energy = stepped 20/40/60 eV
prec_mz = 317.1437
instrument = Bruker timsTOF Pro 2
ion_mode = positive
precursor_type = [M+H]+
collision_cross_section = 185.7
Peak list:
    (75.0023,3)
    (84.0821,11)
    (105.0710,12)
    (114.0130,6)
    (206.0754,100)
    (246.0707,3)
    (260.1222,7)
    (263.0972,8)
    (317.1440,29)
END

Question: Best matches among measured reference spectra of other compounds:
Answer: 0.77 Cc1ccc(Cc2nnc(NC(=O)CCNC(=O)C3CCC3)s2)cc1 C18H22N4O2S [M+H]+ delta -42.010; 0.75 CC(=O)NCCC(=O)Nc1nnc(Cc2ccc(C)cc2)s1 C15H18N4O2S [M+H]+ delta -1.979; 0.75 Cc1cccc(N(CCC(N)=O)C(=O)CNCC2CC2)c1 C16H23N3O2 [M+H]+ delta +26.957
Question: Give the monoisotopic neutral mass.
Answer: 316.1358
Question: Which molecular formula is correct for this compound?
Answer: C16H20N4OS
Question: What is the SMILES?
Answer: Cc1ccc(Cc2nnc(NC(=O)CNCC3CC3)s2)cc1
